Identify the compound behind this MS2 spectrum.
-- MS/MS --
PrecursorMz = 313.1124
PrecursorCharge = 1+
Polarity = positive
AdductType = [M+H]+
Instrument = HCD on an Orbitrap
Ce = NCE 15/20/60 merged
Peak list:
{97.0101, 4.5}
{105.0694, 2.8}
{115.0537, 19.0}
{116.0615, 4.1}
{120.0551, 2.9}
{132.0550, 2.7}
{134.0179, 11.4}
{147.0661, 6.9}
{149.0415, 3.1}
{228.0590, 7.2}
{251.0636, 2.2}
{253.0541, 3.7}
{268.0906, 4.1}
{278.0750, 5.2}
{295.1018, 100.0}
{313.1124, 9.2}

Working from [M+H]+: M = 313.1124 - 1.0073 = 312.1051 Da.
Entry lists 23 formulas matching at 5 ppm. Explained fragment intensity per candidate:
C13H17FN4O2S -1.6 ppm, 98%
C16H16N4OS +2.1 ppm, 100%
C14H21N2O2PS -3.2 ppm, 93%
C15H21ClN2OS -3.8 ppm, 86%
best_formula=C16H16N4OS ppm_error=+2.1 rdbe=11
Interpreting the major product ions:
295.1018 C16H15N4S+, loss of water (H2O)
278.0750 C16H12N3S+, loss of H5NO
253.0541 C13H9N4S+, loss of C3H8O
149.0415 C9H9S+, loss of C7H8N4O
147.0661 C7H7N4+, loss of C9H10OS
134.0179 C8H6S+, loss of C8H11N4O
97.0101 C5H5S+, loss of C11H12N4O
Fragment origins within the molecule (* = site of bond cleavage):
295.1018 *C(CNc1ncnc2ncccc12)(c1cccs1)C1CC1
253.0541 *C(*)(CNc1ncnc2ncccc12)c1cccs1
149.0415 *CC(*)(c1cccs1)C1CC1
147.0661 *Nc1ncnc2ncccc12
So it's OC(CNc1ncnc2ncccc12)(c1cccs1)C1CC1, which fits C16H16N4OS.
